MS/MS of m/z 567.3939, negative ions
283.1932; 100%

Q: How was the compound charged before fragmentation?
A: [2M-H]-
Q: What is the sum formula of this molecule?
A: C17H24N4
Q: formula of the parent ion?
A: C34H47N8-
Q: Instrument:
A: Bruker timsTOF Pro 2
Q: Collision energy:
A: 20/40/60 eV combined
Q: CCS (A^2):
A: 248.6
